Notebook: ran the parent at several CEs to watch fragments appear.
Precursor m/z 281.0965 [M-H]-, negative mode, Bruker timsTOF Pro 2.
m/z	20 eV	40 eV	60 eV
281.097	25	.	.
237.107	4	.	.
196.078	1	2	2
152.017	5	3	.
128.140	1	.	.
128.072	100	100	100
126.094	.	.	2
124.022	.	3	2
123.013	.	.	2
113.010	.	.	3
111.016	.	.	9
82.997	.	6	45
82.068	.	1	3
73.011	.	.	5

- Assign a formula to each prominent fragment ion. 128.072 C6H10NO2-; 82.997 C4H3S-
- What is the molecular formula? C13H18N2O3S
- Putative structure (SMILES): Cc1nc(CCC(=O)N2CCCC2(C)C(=O)O)cs1
